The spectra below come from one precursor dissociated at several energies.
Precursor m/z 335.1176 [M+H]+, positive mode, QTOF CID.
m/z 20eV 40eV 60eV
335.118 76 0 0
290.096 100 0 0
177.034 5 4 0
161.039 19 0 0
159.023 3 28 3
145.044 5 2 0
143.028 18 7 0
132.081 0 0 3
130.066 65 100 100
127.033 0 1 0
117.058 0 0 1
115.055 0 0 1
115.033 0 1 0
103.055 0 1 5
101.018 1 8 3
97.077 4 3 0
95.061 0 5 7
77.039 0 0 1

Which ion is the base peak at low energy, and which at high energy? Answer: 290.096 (C14H16N3O2S+) and 130.066 (C9H8N+), respectively.
Q: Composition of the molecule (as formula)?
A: C15H18N4O3S
Q: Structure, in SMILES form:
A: Cc1nc(S(=O)(=O)N2Cc3ccccc3CC2C(N)=O)cn1C
Q: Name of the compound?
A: (3S)-2-[(1,2-dimethyl-1H-imidazol-4-yl)sulfonyl]-1,2,3,4-tetrahydroisoquinoline-3-carboxamide
